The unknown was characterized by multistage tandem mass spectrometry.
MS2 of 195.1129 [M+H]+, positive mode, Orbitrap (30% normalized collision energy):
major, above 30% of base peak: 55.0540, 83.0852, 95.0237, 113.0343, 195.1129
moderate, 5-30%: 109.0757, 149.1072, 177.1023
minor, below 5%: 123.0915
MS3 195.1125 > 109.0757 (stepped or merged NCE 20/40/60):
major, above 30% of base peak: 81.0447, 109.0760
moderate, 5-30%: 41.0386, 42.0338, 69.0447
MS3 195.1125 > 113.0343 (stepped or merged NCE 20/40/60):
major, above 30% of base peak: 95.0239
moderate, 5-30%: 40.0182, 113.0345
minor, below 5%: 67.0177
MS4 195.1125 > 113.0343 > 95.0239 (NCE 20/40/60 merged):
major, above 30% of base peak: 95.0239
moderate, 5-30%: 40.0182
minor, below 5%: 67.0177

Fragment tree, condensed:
C10H15N2O2+ -(C4H6O2)-> C6H9N2+
C10H15N2O2+ -(C6H10)-> C4H5N2O2+ -(H2O)-> C4H3N2O+
Formula: C10H14N2O2
Smiles: O=C(O)c1ccn(C2CCCCC2)n1
